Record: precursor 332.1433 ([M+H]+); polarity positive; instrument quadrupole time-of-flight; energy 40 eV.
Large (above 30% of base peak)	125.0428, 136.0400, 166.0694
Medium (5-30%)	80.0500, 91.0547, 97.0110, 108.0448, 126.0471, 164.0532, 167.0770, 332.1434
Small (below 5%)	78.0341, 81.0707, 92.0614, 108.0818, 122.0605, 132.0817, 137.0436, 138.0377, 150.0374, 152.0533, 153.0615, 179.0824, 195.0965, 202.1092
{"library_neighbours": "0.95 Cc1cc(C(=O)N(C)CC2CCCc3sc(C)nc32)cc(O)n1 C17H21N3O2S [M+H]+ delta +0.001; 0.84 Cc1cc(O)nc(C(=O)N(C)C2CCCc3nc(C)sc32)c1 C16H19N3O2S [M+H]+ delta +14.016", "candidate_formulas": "C17H21N3O2S (+1.7 ppm), C12H21F4N3OS (+5.7 ppm), C19H22ClNO2 (+6.4 ppm); 53 CHNOPSFCl formulas within 10 ppm", "formula": "C17H21N3O2S", "smiles": "Cc1nc2c(s1)CCCC2CN(C)C(=O)c1ccn(C)c(=O)c1"}
